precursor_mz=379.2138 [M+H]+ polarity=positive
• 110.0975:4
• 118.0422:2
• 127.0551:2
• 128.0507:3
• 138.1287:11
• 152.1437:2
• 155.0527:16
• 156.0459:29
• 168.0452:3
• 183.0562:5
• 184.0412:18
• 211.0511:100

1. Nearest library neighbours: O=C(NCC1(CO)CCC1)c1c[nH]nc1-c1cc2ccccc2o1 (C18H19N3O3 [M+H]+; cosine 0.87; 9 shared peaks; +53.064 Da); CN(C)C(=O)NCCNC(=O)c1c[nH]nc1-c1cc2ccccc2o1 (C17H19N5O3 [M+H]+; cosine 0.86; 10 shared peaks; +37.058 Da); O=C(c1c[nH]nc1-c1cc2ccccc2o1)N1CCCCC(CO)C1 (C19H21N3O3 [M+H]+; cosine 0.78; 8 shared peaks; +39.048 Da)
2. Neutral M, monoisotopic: 378.2056
3. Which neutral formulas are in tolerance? C15H26N10S (+0.7 ppm), C14H28ClFN8O (+1.7 ppm), C22H26N4O2 (+2.5 ppm), C18H34O6S (-2.9 ppm); 50 CHNOPSFCl formulas within 10 ppm
4. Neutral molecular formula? C22H26N4O2
5. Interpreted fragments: 211.0511 C12H7N2O2+, 183.0562 C11H7N2O+, 138.1287 C9H16N+, 110.0975 C7H12N+
6. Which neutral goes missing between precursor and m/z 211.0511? C10H20N2
7. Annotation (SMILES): CN1CCC2(CCCN(C(=O)c3c[nH]nc3-c3cc4ccccc4o3)C2)CC1
8. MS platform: Bruker timsTOF Pro 2
9. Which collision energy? 60 eV
10. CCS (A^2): 192.0
